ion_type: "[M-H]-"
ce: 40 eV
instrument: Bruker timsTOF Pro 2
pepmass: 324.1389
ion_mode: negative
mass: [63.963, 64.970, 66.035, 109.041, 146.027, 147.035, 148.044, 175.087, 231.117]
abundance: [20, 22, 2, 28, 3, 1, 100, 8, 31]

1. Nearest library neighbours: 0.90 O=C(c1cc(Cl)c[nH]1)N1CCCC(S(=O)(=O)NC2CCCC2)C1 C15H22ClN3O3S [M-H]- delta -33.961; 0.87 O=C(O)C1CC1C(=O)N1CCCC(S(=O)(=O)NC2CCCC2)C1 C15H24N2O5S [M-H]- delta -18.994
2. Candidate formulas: C15H23N3O3S (+0.5 ppm), C20H20FNO2 (-5.0 ppm), C7H19F4N7O3 (-7.3 ppm), C15H23F4NS (-7.9 ppm); 37 CHNOPSFCl formulas within 10 ppm
3. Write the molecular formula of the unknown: C15H23N3O3S
4. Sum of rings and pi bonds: 6
5. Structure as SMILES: O=C(c1ccc[nH]1)N1CCCC(S(=O)(=O)NC2CCCC2)C1
6. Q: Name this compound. N-cyclopentyl-1-(1H-pyrrole-2-carbonyl)piperidine-3-sulfonamide
